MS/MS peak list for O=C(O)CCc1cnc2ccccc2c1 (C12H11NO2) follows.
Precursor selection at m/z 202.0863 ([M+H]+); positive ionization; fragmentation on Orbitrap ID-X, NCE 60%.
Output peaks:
- + (≤ 5 %): 116.0619	117.0571
- ++ (5–30 %): 115.0541	142.0650 [C10H8N+]	156.0806 [C11H10N+]
- +++ (> 30 %): 143.0728 [C10H9N+]
